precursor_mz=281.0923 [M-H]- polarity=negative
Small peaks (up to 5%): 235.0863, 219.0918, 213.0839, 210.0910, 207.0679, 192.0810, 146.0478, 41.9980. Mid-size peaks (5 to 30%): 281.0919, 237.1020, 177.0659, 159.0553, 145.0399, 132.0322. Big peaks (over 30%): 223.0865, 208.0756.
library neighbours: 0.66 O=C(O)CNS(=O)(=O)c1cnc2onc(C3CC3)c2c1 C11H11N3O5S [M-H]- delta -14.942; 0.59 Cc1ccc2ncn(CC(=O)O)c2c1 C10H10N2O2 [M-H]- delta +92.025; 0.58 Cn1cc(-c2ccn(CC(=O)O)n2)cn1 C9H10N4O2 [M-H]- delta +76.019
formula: C16H14N2O3
fragments: 237.1020 C15H13N2O-; 223.0865 C14H11N2O-; 208.0756 C14H10NO-; 159.0553 C9H7N2O-; 145.0399 C8H5N2O-
neutral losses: CO2 (carbon dioxide) to 237.1020
groups: carboxylic acid; benzene ring; pyrazole
smiles: O=C(O)COc1nn(Cc2ccccc2)c2ccccc12
name: bendazac
instrument: Orbitrap ID-X
collision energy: 15% (normalized)
